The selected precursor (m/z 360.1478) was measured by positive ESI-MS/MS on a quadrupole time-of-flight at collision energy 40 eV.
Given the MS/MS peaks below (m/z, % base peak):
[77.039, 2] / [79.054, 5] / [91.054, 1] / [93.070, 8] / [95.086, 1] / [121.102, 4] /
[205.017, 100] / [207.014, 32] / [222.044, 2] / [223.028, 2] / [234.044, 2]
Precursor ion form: [M+H]+. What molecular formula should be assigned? C19H22ClN3O2. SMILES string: O=C(c1cn(-c2cccc(Cl)c2)cn1)N1CCC12CCC(CO)CC2.
